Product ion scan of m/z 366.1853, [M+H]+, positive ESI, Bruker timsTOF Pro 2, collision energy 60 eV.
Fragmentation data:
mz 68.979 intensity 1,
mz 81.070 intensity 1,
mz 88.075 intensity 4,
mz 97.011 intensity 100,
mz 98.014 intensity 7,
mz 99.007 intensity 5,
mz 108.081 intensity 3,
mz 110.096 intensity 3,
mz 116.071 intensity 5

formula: C18H27N3O3S
smiles: COCC(=O)N(C)CC(=O)N(Cc1ccsc1)C1CC12CCNCC2
